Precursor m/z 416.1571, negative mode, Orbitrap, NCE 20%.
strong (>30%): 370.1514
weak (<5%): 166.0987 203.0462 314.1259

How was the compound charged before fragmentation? [M+HCOO]-
What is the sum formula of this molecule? C18H21N5O4
Enter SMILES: n1c(C)noc1C1CCN(C(=O)Nc2ccc3c(c2)NC(=O)C(C)O3)CC1
